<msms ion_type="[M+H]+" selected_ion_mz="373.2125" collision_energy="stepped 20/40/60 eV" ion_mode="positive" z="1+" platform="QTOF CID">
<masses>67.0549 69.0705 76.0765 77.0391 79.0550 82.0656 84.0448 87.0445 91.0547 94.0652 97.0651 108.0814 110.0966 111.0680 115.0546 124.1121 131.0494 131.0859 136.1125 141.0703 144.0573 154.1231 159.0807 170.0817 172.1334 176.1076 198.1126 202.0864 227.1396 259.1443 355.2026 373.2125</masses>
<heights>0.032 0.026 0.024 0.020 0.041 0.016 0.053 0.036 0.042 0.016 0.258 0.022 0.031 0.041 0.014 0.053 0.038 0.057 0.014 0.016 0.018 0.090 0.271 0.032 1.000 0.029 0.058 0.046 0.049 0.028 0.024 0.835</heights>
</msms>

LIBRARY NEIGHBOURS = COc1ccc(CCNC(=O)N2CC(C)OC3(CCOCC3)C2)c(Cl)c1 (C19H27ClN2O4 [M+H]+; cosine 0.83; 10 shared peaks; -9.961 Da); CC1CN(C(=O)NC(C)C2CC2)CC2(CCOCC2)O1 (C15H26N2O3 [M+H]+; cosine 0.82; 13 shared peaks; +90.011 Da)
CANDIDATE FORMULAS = C21H28N2O4 (+0.8 ppm), C14H28N8O2S (-1.0 ppm), C22H29FN2S (+4.5 ppm); 55 CHNOPSFCl formulas within 10 ppm
FORMULA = C21H28N2O4
PRECURSOR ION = C21H29N2O4+
SMILES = Cc1oc2ccccc2c1CCNC(=O)N1CC(C)OC2(CCOCC2)C1
